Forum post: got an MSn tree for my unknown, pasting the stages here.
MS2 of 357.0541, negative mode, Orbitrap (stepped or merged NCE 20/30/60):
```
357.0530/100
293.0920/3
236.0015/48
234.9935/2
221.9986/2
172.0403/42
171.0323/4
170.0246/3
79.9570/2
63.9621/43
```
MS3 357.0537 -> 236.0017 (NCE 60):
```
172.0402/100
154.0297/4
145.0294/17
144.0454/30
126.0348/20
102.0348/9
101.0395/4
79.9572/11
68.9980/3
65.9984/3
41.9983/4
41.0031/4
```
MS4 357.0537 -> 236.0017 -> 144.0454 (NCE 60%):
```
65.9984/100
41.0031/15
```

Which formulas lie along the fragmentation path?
C17H13N2O5S- -(C7H7NO)-> C10H6NO4S-
ADDUCT	[M-H]-
FORMULA	C17H14N2O5S
SMILES	Cc1ccc(O)c(N=Nc2c(O)cc(S(=O)(=O)O)c3ccccc23)c1
NAME	Calmagite
